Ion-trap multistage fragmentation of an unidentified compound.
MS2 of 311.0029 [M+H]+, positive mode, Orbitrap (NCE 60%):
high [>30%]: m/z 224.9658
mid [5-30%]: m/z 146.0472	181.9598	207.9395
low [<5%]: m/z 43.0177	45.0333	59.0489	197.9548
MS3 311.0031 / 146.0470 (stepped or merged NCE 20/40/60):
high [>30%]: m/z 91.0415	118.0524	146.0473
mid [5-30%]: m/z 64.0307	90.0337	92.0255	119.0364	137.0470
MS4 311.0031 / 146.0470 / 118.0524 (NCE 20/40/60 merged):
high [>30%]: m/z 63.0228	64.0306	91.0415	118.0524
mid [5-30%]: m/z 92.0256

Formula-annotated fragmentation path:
C12H12BrN2O3+, minus C4H6BrO2 gives C8H6N2O+, minus CO gives C7H6N2+
Q: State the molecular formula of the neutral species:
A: C12H11BrN2O3
Q: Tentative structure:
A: c12cc(Br)ccc1ncn(CC(C)C(=O)O)c2=O
Q: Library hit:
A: 3-(6-Bromo-4-oxoquinazolin-3(4H)-yl)-2-methylpropanoic acid
